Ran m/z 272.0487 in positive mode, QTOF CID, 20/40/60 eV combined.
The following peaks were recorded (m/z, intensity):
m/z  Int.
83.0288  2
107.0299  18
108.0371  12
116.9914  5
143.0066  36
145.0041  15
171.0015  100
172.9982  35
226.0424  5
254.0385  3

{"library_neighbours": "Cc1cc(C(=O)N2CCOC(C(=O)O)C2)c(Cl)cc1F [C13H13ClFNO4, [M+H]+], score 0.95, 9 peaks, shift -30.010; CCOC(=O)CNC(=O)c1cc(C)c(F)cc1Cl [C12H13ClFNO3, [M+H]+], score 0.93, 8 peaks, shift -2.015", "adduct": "[M+H]+", "neutral_mass": "271.0411", "candidate_formulas": "C12H11ClFNO3 (+1.0 ppm), C15H10ClNO2 (+5.2 ppm), C9H5N9S (+9.5 ppm); 32 CHNOPSFCl formulas within 10 ppm", "formula": "C12H11ClFNO3", "fragments": "226.0424 C11H10ClFNO+, 171.0015 C8H5ClFO+, 143.0066 C7H5ClF+, 108.0371 C7H5F+, 107.0299 C7H4F+", "neutral_losses": "CH2O2 (formic acid (or H2O + CO)) to 226.0424", "name": "1-(2-chloro-4-fluoro-5-methylbenzamido)cyclopropane-1-carboxylic acid", "smiles": "Cc1cc(C(=O)NC2(C(=O)O)CC2)c(Cl)cc1F"}
